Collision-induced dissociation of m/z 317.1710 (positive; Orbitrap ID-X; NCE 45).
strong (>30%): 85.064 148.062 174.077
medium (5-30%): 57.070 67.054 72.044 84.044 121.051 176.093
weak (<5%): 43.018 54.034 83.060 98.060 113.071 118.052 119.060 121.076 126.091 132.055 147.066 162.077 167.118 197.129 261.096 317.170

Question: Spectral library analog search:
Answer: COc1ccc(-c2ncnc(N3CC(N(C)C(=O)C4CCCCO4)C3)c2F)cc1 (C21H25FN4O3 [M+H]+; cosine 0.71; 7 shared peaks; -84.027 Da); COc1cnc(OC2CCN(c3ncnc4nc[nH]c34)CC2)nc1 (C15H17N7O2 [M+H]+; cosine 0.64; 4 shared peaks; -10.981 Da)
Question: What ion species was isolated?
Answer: [M+H]+
Question: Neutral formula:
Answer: C15H20N6O2
Question: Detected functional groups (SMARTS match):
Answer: amide
Question: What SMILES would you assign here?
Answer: CN(C(=O)C1CCCCO1)C1CN(c2ccc3nncn3n2)C1
